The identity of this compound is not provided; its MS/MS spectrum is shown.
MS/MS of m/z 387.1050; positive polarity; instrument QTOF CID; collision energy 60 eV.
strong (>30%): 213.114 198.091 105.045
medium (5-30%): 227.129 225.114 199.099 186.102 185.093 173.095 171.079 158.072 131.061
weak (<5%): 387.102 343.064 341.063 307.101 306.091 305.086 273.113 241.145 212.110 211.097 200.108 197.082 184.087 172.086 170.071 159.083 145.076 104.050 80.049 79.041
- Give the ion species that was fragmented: [M+H]+
- Elemental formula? C19H19ClN4OS
- Structure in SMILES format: CCc1cc(N2CCOC(c3ccc(Cl)s3)C2)nc(-c2ccncc2)n1
